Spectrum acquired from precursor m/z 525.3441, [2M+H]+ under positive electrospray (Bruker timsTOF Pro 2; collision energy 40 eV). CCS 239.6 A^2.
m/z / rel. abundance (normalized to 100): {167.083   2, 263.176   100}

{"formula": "C15H22N2O2", "rdbe": "6", "smiles": "Cc1cc(C(=O)N(C)CC2CCCCC2)cc(=O)[nH]1"}
